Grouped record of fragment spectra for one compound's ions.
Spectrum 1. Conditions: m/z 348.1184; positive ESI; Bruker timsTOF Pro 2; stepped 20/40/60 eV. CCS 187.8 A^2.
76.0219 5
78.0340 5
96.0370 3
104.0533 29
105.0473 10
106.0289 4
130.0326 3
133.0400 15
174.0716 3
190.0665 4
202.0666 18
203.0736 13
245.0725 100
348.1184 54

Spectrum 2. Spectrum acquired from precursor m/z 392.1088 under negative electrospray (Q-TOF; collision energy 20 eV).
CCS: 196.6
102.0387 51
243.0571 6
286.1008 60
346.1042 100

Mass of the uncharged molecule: 347.1111 from 348.1184 as [M+H]+; 347.1106 from 392.1088 as [M+HCOO]-.
1. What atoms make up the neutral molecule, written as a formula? C17H18FN3O2S
2. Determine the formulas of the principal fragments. from the [M+H]+ precursor, 245.0725 C13H10FN2O2+, 203.0736 C12H10FNO+, 202.0666 C12H9FNO+, 133.0400 C7H5N2O+, 104.0533 C4H10NS+
3. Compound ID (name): N-{[6-(4-fluorophenoxy)pyridin-3-yl]methyl}thiomorpholine-4-carboxamide
4. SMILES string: O=C(NCc1ccc(Oc2ccc(F)cc2)nc1)N1CCSCC1
